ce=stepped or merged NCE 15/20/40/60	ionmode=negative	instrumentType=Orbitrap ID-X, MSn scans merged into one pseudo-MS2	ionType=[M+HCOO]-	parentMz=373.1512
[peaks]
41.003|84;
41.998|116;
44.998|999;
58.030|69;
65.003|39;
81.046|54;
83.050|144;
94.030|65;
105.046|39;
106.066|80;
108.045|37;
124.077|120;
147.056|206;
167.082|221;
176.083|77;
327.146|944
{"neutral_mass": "328.1535", "precursor_ion": "C18H21N4O5-", "fragments": "327.146 C17H19N4O3-, 167.082 C8H11N2O2-, 147.056 C8H7N2O-", "neutral_losses": "CH2O2 (formic acid from the adduct) to 327.146", "diagnostic_ions": "41.998 = cyanate", "formula": "C17H20N4O3", "rdbe": "10", "groups": "amide; furan; pyrazole", "smiles": "Cc1noc(C)c1CCC(=O)NCc1ccc(-c2ccnn2C)o1"}
